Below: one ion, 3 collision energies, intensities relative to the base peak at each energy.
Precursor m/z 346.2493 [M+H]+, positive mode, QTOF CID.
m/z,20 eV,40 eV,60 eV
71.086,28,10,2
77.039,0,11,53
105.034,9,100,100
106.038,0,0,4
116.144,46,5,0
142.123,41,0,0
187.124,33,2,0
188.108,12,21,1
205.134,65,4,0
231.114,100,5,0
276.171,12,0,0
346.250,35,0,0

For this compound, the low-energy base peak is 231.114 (C13H15N2O2+) and the high-energy base peak is 105.034 (C7H5O+).
Q: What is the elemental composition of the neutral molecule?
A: C20H31N3O2
Q: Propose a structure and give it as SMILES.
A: CCN(C(=O)NC1CCN(C(=O)c2ccccc2)CC1)C(C)C(C)C
Q: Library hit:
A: 1-(1-benzoylpiperidin-4-yl)-3-ethyl-3-(3-methylbutan-2-yl)urea
